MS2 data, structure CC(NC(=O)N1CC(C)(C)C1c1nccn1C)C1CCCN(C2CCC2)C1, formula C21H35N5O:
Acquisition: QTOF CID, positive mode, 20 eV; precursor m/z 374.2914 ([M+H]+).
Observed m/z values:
209.165, 100 [C12H21N2O+] / 137.108, 80 [C8H13N2+] / 166.134, 50 [C9H16N3+] / 374.292, 31 [C21H36N5O+] / 238.192, 3 [C13H24N3O+]
Ion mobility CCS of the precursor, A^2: 188.9
